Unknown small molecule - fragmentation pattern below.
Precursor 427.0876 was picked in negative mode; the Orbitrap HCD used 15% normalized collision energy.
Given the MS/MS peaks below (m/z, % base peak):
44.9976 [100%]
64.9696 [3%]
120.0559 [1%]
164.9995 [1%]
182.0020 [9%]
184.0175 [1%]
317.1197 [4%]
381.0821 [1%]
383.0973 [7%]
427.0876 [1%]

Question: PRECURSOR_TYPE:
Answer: [M+HCOO]-
Question: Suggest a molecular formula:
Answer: C19H15FN4O2S
Question: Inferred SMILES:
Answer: O=S(=O)(c1ccc2nncn2c1)N(Cc1ccccc1)c1cccc(F)c1
Question: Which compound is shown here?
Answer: N-BENZYL-N-(3-FLUOROPHENYL)-[1,2,4]TRIAZOLO[4,3-A]PYRIDINE-6-SULFONAMIDE
